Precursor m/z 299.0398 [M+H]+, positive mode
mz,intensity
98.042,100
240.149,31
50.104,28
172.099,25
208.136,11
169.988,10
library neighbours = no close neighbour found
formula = C13H9ClF2N2O2
smiles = C(=O)(Cn1cc(F)ccc1=O)Nc1ccc(F)cc1Cl
instrument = Bruker timsTOF Pro 2
collision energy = stepped 20/40/60 eV
ccs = 228.5
